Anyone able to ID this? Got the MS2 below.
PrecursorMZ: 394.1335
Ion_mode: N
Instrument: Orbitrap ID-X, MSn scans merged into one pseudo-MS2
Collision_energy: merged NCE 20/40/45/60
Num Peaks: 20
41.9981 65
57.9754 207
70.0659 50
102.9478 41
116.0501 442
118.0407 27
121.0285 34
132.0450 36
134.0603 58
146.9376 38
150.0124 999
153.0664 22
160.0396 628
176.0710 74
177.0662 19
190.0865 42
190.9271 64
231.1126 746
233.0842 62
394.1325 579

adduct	[M-H]-
formula	C20H21N5O2S
groups	amide, benzene ring, pyridine, piperidine, thiazole
smiles	O=C(NCC(=O)NC1CCN(c2nc3cccnc3s2)CC1)c1ccccc1
